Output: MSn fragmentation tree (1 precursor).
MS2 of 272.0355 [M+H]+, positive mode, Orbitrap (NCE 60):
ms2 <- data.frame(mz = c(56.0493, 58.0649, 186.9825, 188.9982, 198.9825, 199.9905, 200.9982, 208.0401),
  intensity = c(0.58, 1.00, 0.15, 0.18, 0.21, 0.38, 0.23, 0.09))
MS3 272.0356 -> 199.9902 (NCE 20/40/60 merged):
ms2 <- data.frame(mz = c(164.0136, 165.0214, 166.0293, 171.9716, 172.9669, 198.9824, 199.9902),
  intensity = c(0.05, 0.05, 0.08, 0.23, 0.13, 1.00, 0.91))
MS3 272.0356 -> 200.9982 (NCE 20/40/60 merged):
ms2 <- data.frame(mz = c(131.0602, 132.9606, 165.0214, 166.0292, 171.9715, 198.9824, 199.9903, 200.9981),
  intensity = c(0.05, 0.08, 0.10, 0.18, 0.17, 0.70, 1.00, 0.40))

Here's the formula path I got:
C11H12Cl2N3O+ -(C3H5NO)-> C8H7Cl2N2+
{"formula": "C11H11Cl2N3O", "class": "Amino acids, peptides, and analogues", "smiles": "c1c(Cl)c(Cl)cc2c1NC(=O)C1CNCCN21", "name": "(Rac)-WAY-161503"}
